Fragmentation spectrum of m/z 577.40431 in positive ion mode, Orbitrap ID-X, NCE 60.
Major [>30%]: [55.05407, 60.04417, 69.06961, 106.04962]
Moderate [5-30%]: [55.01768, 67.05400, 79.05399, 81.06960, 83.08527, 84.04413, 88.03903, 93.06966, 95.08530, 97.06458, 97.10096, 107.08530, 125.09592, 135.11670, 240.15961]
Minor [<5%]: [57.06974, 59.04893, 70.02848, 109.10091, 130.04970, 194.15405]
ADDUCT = [M+NH4]+
NEUTRAL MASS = 559.3720
CANDIDATE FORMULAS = C23H54N5O8P (-0.9 ppm), C29H53NO9 (-2.8 ppm), C25H50ClN9O3 (-3.6 ppm); 59 CHNOPSFCl formulas within 5 ppm
FORMULA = C29H53NO9
FRAGMENTS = 106.04962 C3H8NO3+, 69.06961 C5H9+, 60.04417 C2H6NO+
GROUPS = carboxylic acid, ester, amide, alcohol
SMILES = CC(C)CCCCC(CC(=O)NC(CO)C(=O)O)OC(=O)CC(CCC(C)C)OC(=O)CC(O)CCC(C)C
